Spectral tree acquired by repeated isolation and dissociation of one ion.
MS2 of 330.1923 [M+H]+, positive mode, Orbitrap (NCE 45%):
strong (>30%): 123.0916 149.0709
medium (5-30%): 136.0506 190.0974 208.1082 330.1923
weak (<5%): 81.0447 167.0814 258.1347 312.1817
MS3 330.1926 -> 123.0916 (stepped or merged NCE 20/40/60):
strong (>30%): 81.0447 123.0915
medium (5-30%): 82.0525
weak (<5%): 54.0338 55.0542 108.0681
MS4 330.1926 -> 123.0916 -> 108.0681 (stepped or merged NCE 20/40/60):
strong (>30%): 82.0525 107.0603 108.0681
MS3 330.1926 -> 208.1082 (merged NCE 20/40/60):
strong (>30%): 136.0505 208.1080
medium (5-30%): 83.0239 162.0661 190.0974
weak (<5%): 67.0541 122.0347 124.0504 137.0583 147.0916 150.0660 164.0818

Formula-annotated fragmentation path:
C17H24N5O2+ -(C10H13N3O2)-> C7H11N2+ -(CH3)-> C6H8N2+
C17H24N5O2+ -(C7H10N2)-> C10H14N3O2+
Question: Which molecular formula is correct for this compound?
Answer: C17H23N5O2
Question: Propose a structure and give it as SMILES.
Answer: Cn1nc(C2CCCOC2)cc1NC(=O)c1cnc2n1CCCC2
Question: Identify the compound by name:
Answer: N-[1-methyl-3-(oxan-3-yl)-1H-pyrazol-5-yl]-5H,6H,7H,8H-imidazo[1,2-a]pyridine-3-carboxamide
